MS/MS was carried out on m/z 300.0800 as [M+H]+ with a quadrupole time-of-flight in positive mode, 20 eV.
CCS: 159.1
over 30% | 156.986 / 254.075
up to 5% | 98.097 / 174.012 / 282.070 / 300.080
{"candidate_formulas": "C14H15ClFNO3 (+0.9 ppm), C20H10FNO (-6.4 ppm), C8H18N3O5PS (+7.5 ppm), C12H14ClF4NO (+9.1 ppm); 48 CHNOPSFCl formulas within 10 ppm", "formula": "C14H15ClFNO3", "fragments": "254.075 C13H14ClFNO+, 156.986 C7H3ClFO+", "smiles": "O=C(NC1(C(=O)O)CCCCC1)c1cccc(F)c1Cl"}
